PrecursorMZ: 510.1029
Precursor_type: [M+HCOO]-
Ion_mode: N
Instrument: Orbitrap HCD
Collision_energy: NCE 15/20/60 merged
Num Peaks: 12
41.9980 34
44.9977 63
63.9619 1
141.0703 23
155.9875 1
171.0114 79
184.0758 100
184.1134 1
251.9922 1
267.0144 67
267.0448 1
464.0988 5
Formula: C25H23NO4S2
Smiles: COc1ccc(S(=O)(=O)C(CNC(=O)Cc2cccc3ccccc23)c2cccs2)cc1
